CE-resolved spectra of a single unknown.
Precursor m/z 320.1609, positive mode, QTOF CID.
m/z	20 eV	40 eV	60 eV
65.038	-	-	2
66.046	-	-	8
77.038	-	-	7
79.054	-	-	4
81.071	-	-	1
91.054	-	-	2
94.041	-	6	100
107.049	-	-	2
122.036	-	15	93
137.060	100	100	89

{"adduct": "[M+H]+", "fragments": "137.060 C8H9O2+", "formula": "C16H21N3O4", "smiles": "COc1ccc(CN(C)C(=O)CCCc2nc(C)no2)cc1O"}
